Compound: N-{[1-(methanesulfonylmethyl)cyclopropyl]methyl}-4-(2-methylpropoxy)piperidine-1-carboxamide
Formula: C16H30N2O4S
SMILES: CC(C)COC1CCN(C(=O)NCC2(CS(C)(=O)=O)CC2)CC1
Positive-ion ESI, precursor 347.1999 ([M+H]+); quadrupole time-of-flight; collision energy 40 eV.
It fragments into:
67.055|0.05(C5H7+) 81.001|0.02(CH5O2S+) 82.066|0.02(C5H8N+) 84.082|1.00(C5H10N+) 110.060|0.03(C6H8NO+) 128.071|0.46(C6H10NO2+) 147.048|0.06(C6H11O2S+) 158.155|0.04(C9H20NO+)
